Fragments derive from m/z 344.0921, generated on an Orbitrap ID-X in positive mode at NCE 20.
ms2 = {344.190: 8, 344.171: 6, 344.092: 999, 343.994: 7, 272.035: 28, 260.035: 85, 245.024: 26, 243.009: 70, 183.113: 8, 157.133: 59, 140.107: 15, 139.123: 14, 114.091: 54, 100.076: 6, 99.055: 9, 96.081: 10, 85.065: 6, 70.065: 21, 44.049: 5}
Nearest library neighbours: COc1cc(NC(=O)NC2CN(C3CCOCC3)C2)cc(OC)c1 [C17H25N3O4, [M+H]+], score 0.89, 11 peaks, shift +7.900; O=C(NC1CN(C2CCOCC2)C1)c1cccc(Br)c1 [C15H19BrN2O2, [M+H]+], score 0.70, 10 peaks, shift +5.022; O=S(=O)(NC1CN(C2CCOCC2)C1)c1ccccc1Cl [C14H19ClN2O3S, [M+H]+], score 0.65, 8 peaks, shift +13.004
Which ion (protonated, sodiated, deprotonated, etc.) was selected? [M+H]+
Neutral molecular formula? C15H19Cl2N3O2
Identified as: 1-(3,4-Dichlorophenyl)-3-[1-(oxan-4-yl)azetidin-3-yl]urea
Enter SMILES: O=C(Nc1ccc(Cl)c(Cl)c1)NC1CN(C2CCOCC2)C1
